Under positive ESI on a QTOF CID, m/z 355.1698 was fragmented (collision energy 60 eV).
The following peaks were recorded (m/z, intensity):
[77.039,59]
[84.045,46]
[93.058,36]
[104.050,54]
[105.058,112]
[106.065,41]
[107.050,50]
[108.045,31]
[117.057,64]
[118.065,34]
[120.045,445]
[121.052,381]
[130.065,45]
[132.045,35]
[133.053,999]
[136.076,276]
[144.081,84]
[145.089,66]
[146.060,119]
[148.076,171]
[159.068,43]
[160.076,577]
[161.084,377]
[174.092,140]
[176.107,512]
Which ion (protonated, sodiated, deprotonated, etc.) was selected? [M+H]+
What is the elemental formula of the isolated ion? C17H27N2O4S+
Identify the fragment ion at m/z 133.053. C8H7NO+
What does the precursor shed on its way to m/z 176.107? C6H13NO3S
From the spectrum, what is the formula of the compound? C17H26N2O4S
Substructures: amide; methoxy; aniline nitrogen; benzene ring; pyrrolidine
SMILES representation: O=C(CS(=O)(=O)C(C)(C)C)NC1CCN(c2ccccc2OC)C1
